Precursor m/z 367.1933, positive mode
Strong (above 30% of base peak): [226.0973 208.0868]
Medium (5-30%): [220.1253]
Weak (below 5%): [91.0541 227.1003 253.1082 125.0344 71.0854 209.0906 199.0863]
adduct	[M+H-H2O]+
neutral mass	384.1969
formula	C19H25BN4O4
fragments	226.0973 C13H12N3O+; 208.0868 C13H10N3+; 91.0541 C7H7+
smiles	C(CC(C)C)(NC(=O)C(Cc1ccccc1)NC(=O)c1cnccn1)B(O)O
name	Bortezomib
instrument	Orbitrap ID-X
collision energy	NCE 30
